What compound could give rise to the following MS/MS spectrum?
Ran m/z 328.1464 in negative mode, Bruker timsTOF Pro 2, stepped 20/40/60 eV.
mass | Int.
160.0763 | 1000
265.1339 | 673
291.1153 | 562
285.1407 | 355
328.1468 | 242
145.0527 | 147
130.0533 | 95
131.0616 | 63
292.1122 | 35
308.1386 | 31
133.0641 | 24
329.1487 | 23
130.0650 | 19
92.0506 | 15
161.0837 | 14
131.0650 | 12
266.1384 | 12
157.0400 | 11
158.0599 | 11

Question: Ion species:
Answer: [M-H]-
Question: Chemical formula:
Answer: C18H20FN3O2
Question: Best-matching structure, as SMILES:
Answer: CC(C)(C(=O)NCc1cccc(NC(N)=O)c1)c1ccccc1F
